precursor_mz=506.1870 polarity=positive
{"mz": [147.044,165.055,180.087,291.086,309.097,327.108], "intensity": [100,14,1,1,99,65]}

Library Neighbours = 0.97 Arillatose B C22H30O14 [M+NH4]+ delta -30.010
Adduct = [M+NH4]+
Neutral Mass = 488.1530
Formula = C21H28O13
Fragments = 327.108 C15H19O8+, 309.097 C15H17O7+, 165.055 C9H9O3+, 147.044 C9H7O2+
Class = Cinnamic acids and derivatives / Hydroxycinnamic acids and derivatives
Smiles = O=C(C=Cc1ccc(O)cc1)OCC1OC(OC2(CO)OC(CO)C(O)C2O)C(O)C(O)C1O
Instrument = Orbitrap ID-X
Collision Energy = 15% (normalized)
